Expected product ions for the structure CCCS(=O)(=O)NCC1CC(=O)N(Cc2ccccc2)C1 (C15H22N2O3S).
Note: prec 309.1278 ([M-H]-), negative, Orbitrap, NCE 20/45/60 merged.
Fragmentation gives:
- TALL [> 30 %]: 122.0274 [C3H8NO2S-]	309.1283
- MEDIUM [5–30 %]: 63.9618 [O2S-]	64.9697 [HO2S-]	79.9805 [H2NO2S-]	203.1181 [C12H15N2O-]
- SHORT [≤ 5 %]: 61.9700 [NOS-]	78.9726 [HNO2S-]	91.9805 [CH2NO2S-]	107.0166 [C3H7O2S-]
